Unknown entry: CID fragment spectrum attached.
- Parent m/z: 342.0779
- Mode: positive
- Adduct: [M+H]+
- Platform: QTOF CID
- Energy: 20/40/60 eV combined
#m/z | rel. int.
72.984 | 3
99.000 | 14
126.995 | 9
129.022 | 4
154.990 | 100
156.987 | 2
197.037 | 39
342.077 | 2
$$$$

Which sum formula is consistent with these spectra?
C15H17Cl2N3O2
Resolved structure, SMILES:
CC(C)Oc1ccc(C(=O)NCc2nn(C)cc2Cl)c(Cl)c1
Proposed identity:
2-chloro-N-[(4-chloro-1-methyl-1H-pyrazol-3-yl)methyl]-4-(propan-2-yloxy)benzamide
